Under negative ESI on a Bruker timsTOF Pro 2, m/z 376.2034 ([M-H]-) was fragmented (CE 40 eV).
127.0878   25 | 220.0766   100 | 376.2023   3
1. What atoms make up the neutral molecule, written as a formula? C23H27N3O2
2. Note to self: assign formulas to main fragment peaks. 220.0766 C15H10NO-; 127.0878 C6H11N2O-
3. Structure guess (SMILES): COc1ccc(C(CNC(=O)C2CCN(C)C2)c2c[nH]c3ccccc23)cc1
4. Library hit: N-[2-(1H-indol-3-yl)-2-(4-methoxyphenyl)ethyl]-1-methylpyrrolidine-3-carboxamide
